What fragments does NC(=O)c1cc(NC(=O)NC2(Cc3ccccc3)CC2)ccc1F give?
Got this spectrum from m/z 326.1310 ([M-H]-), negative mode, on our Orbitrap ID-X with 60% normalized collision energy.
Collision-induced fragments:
-----
(153.046, 237)
(110.041, 238)
(90.034, 98)
(41.998, 999)
-----
